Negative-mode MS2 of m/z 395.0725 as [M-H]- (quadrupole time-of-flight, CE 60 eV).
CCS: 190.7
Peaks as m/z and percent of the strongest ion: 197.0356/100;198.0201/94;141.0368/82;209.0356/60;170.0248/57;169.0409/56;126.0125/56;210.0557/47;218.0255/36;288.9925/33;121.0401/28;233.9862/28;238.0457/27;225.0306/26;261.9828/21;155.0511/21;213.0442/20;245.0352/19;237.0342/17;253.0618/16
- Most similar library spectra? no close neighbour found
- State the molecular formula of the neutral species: C17H17FN2O6S
- Loss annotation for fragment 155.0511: C9H8N2O4S
- Best-matching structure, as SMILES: O(C)c1cc(F)c(S(=O)(=O)Nc2ccc3c(c2)NC(=O)C(C)O3)cc1OC
